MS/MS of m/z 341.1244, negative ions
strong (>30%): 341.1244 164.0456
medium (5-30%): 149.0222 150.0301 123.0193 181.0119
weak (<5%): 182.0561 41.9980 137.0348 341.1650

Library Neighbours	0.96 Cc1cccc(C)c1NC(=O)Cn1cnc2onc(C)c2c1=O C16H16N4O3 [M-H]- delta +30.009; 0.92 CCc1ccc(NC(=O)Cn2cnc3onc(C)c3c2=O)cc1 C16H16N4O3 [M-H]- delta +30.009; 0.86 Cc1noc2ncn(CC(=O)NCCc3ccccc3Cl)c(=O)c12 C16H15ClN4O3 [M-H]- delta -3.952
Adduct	[M-H]-
Neutral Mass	342.1328
Formula	C17H18N4O4
Precursor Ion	C17H17N4O4-
Smiles	CCOc1ccc(CNC(=O)Cn2cnc3onc(C)c3c2=O)cc1
Name	N-[(4-ETHOXYPHENYL)METHYL]-2-{3-METHYL-4-OXO-4H,5H-[1,2]OXAZOLO[5,4-D]PYRIMIDIN-5-YL}ACETAMIDE
Instrument	Orbitrap ID-X
Collision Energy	20% (normalized)
